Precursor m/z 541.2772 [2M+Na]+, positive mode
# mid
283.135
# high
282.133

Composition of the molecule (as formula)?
C13H17N5O
Instrument:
Bruker timsTOF Pro 2
CE:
20 eV
Collision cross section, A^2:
225.8
